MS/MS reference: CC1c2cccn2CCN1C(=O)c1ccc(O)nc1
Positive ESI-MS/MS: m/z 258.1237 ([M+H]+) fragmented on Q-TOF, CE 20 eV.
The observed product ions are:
strong (>30%): 165.0663 [C8H9N2O2+] 135.0922 [C8H11N2+] 122.0240 [C6H4NO2+] 258.1237 [C14H16N3O2+]
medium (5-30%): 137.1084 [C8H13N2+] 94.0651 [C6H8N+] 124.0397 [C6H6NO2+] 241.0965 [C14H13N2O2+] 121.0767 [C7H9N2+] 120.0802 [C8H10N+]
weak (<5%): 215.0821 [C12H11N2O2+]
Ion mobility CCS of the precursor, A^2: 165.6
